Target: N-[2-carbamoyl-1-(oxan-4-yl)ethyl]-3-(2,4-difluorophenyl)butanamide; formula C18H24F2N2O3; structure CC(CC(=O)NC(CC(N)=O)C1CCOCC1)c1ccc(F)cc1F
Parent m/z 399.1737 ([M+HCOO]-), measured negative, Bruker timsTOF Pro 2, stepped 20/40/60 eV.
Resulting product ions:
big peaks, above 30% of base peak: 178.068 [C10H9FNO-] / 333.162 [C18H22FN2O3-] / 353.168 [C18H23F2N2O3-]
mid-size peaks, 5-30%: 162.036 [C9H5FNO-]
small peaks, below 5%: 137.041 / 154.087 [C8H12NO2-] / 196.077 / 274.125 [C16H17FNO2-] / 291.151 [C16H20FN2O2-]
CCS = 189.2
